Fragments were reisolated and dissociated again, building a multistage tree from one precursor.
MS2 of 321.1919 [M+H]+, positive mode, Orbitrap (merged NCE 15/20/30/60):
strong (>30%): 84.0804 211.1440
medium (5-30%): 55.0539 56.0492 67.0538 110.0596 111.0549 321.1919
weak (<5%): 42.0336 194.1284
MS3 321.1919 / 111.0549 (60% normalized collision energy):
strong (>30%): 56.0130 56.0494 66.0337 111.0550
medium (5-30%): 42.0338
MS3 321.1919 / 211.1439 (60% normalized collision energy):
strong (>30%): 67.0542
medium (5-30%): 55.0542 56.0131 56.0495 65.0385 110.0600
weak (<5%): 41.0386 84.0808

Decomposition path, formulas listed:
C16H25N4O3+, minus C11H18N2O2 gives C5H7N2O+
C16H25N4O3+, minus C5H6N2O gives C11H19N2O2+
1. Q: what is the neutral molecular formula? C16H24N4O3
2. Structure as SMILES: Cc1cnc(OC2CCN(C(=O)NCC3CCCO3)CC2)nc1
